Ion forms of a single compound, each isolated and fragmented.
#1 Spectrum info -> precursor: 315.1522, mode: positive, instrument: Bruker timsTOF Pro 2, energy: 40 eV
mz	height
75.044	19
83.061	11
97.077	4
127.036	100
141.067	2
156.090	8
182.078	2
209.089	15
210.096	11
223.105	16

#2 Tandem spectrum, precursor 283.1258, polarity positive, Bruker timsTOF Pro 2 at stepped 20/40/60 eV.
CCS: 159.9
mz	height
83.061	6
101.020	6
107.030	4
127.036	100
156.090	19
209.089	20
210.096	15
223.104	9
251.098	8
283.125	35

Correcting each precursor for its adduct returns 314.1449 from 315.1522 as [M+H]+, 314.1447 from 283.1258 as [M+H-CH3OH]+.
1. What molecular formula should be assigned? C15H20F2N2O3
2. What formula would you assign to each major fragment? from the [M+H]+ precursor, 223.105 C12H13F2N2+, 209.089 C11H11F2N2+, 127.036 C7H5F2+, 83.061 C4H7N2+, 75.044 C3H7O2+
3. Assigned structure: COC(OC)C(=O)N1CCN(Cc2c(F)cccc2F)CC1
